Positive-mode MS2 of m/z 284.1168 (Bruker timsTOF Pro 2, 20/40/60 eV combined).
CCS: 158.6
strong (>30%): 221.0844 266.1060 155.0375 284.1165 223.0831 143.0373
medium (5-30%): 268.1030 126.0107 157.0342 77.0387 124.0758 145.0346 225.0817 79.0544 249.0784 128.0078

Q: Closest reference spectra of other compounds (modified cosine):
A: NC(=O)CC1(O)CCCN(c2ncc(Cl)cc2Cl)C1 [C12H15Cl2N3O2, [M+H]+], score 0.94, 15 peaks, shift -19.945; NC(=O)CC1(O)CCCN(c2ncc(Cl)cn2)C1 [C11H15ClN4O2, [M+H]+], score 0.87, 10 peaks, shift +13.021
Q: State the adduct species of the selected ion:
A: [M+H]+
Q: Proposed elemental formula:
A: C13H18ClN3O2
Q: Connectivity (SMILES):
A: Cc1ccnc(N2CCCC(O)(CC(N)=O)C2)c1Cl
